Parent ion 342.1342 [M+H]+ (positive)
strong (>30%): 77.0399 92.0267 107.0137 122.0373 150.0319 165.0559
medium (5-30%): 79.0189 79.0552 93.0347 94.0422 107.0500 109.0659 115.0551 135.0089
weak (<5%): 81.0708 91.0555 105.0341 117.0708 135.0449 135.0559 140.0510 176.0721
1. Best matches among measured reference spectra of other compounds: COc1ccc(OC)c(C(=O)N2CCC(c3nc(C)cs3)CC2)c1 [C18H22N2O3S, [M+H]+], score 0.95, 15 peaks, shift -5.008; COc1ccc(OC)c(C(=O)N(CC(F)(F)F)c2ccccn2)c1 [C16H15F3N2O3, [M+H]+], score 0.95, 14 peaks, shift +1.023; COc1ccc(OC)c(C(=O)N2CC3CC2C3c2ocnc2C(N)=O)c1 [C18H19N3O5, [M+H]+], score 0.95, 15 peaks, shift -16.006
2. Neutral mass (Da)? 341.1263
3. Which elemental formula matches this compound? C19H19NO5
4. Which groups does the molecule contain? carboxylic acid; amide; methoxy; benzene ring
5. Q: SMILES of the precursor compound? COc1ccc(OC)c(C(=O)N2CCc3c(cccc3C(=O)O)C2)c1
6. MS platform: Bruker timsTOF Pro 2
7. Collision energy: 60 eV
8. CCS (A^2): 180.7
